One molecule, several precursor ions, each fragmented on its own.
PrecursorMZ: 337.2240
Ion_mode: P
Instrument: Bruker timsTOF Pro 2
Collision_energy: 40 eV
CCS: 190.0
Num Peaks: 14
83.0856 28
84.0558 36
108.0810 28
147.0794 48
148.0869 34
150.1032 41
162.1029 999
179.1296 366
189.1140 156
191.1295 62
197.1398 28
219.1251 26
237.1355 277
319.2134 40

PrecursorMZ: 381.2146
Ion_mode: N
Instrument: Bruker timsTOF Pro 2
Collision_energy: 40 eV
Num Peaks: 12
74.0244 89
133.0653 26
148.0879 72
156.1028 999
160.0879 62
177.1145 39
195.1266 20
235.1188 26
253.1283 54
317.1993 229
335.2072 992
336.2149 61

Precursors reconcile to 336.2167 from 337.2240 as [M+H]+, 336.2164 from 381.2146 as [M+HCOO]-.
Predicted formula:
C17H28N4O3
Which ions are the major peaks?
from the [M+HCOO]- precursor, 335.2072 C17H27N4O3-; 317.1993 C17H25N4O2-; 156.1028 C8H14NO2-; 148.0879 C8H10N3-; 74.0244 C2H4NO2-
Compound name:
2-(cyclopentylmethoxy)-N-{[(1R,2R,4S)-2-hydroxy-4-(4-methyl-4H-1,2,4-triazol-3-yl)cyclopentyl]methyl}acetamide
Report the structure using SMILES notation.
Cn1cnnc1C1CC(O)C(CNC(=O)COCC2CCCC2)C1
